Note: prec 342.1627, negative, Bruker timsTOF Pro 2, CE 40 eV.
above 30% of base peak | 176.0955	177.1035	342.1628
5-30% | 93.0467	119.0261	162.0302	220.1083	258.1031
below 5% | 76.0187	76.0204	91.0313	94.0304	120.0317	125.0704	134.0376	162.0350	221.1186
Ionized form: [M-H]-
Which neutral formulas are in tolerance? C10H25N5O8 (-1.0 ppm), C19H22FN3O2 (+1.1 ppm), C11H26FN5O4S (+3.0 ppm), C14H22F5N3O (+4.9 ppm), C11H27ClFN7S (-6.2 ppm); 41 CHNOPSFCl formulas within 10 ppm
Empirical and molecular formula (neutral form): C19H22FN3O2
Elemental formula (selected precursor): C19H21FN3O2-
Molecular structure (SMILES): C(C)(C)(C)C(=O)Nc1ccc(C(=O)NC(C)c2ccc(F)cc2)cn1
